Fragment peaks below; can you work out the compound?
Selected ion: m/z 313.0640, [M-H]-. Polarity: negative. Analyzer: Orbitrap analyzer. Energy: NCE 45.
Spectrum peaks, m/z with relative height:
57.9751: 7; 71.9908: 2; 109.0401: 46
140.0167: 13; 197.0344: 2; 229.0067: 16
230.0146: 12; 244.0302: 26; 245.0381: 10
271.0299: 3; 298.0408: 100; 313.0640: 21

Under [M-H]-, neutral M equals 313.0640 + 1.0073 = 314.0713 Da.
Formula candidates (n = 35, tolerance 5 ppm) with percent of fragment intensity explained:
C10H15N6O2PS -0.7 ppm, 99%
C11H15ClN6OS -1.2 ppm, 100%
C8H18N4O5S2 -1.9 ppm, 100%
C16H14N2O3S -3.9 ppm, 100%
Fragment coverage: C16H14N2O3S equals C8H18N4O5S2. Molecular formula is C16H14N2O3S (-3.9 ppm, RDBE 11).
Fragment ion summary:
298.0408 C15H10N2O3S-, loss of a methyl radical (CH3)
245.0381 C12H9N2O2S-, loss of C4H4O
244.0302 C12H8N2O2S-, loss of C4H5O
230.0146 C11H6N2O2S-, loss of C5H7O
229.0067 C11H5N2O2S-, loss of C5H8O
Suggested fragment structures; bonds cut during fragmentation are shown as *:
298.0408 *Oc1ccc2oc(-c3csc(NC(=O)C4CC4)n3)cc2c1
245.0381 *Nc1nc(-c2cc3cc(OC)ccc3o2)cs1
244.0302 *Nc1nc(-c2cc3cc(OC)ccc3o2)cs1
230.0146 *Nc1nc(-c2cc3cc(O*)ccc3o2)cs1
Final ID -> COc1ccc2oc(-c3csc(NC(=O)C4CC4)n3)cc2c1 | C16H14N2O3S
